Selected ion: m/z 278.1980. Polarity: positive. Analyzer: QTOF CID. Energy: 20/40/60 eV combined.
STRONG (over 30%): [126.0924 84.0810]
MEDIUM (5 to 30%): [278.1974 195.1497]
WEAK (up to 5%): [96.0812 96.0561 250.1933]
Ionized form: [M+H]+. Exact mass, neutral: 277.1903. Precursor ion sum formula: C14H24N5O+. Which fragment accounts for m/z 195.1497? C11H19N2O+. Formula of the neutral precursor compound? C14H23N5O. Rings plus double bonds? 6. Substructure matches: amide; tertiary amine; pyrrolidine. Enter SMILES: CC(=O)N(CC1CCCN1Cc1cnnn1C)C1CC1. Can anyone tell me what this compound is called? N-cyclopropyl-N-({1-[(1-methyl-1H-1,2,3-triazol-5-yl)methyl]pyrrolidin-2-yl}methyl)acetamide.
